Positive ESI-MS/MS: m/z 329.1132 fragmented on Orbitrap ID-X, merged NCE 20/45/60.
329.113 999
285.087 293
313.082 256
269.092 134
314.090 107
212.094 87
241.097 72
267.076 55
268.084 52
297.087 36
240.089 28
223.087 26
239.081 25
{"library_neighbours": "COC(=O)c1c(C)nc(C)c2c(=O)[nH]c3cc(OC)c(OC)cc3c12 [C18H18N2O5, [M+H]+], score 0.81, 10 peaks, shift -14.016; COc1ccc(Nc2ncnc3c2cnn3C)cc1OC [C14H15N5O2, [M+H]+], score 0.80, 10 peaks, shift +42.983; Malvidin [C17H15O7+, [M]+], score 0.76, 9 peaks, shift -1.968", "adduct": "[M+H]+", "candidate_formulas": "C17H16N2O5 (0.0 ppm), C16H22FO2PS (-0.9 ppm), C23H14F2 (-1.3 ppm), C14H20ClF3O3 (+1.9 ppm), C11H17N6O4P (+3.2 ppm); 34 CHNOPSFCl formulas within 5 ppm", "formula": "C17H16N2O5", "precursor_ion": "C17H17N2O5+", "class": "Organoheterocyclic compounds > Diazanaphthalenes > Naphthyridines", "smiles": "COc1cc2nc(O)c3c(C)nc(C)c(C(=O)O)c3c2cc1OC"}
